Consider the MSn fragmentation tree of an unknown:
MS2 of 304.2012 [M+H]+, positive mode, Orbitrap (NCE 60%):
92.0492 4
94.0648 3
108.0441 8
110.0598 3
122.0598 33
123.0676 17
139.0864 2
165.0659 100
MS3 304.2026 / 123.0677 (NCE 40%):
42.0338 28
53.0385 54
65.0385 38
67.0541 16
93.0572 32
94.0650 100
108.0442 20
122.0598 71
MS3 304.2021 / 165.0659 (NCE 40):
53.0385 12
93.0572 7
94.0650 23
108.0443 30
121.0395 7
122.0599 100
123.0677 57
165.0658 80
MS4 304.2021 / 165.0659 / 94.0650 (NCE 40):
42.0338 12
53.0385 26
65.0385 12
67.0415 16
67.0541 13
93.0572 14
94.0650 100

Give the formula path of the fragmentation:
C17H26N3O2+, minus C10H17N2O gives C7H9NO+
C17H26N3O2+, minus C9H17N gives C8H9N2O2+, minus C2HNO2 gives C6H8N+
Question: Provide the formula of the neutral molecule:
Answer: C17H25N3O2
Question: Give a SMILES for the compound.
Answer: C1CCCC(C2CC2NC(=O)NCc2cnccc2OC)C1
